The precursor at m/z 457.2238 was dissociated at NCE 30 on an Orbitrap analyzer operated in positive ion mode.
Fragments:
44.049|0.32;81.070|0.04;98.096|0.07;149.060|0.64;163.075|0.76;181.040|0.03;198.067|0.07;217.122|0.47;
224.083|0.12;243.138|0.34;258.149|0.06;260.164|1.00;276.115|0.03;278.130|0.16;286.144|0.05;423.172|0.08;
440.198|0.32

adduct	[M+NH4]+
formula	C24H26FN3O4
smiles	CC1c2cc3c(cc2C2(CCCC2)CN1C(=O)Nc1ccc(F)c(C(N)=O)c1)OCCO3
